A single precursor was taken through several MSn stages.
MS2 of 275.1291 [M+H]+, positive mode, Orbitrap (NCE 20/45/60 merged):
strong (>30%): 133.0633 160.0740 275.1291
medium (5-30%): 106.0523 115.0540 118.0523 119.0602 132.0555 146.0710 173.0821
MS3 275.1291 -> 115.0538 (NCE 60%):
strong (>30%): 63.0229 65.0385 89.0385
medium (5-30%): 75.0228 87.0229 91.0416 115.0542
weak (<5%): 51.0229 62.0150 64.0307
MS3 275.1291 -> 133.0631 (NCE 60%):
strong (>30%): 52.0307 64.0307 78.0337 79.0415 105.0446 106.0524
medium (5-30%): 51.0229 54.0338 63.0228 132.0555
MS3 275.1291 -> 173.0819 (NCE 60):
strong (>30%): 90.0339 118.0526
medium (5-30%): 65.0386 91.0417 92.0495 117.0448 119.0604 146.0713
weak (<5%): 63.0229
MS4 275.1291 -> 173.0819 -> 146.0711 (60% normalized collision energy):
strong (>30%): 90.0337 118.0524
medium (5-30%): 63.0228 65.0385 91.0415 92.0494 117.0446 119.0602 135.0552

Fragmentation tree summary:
C17H15N4+ -(C8H8N4)-> C9H7+
C17H15N4+ -(C8H6)-> C9H9N4+ -(CHN)-> C8H8N3+
{"formula": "C17H14N4", "smiles": "c1ccc(C#CCNc2ccc(-n3cncn3)cc2)cc1"}
